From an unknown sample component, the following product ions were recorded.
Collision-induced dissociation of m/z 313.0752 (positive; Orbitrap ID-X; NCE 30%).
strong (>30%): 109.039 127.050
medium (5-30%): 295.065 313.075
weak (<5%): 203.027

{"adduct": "[M+H]+", "neutral_mass": "312.0681", "fragments": "295.065 C15H11N4OS+, 109.039 C5H5N2O+", "neutral_losses": "H2O (water) to 295.065", "formula": "C15H12N4O2S", "groups": "amide, benzene ring, pyrazole, thiazole", "smiles": "Cn1ccc(C(=O)Nc2nc3c(s2)COc2ccccc2-3)n1"}
